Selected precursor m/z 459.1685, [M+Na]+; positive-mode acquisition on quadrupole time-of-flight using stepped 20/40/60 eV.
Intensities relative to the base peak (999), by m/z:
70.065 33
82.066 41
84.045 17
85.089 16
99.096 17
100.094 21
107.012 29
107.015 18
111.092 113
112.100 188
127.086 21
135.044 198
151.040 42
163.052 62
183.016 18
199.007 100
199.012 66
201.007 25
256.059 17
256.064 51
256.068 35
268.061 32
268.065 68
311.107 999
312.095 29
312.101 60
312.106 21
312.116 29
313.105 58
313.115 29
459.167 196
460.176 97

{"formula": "C20H28N4O5S", "smiles": "c12cc(S(=O)(=O)N3CCCN(Cc4noc(C(C)(C)C)n4)CC3)ccc1OCCO2"}
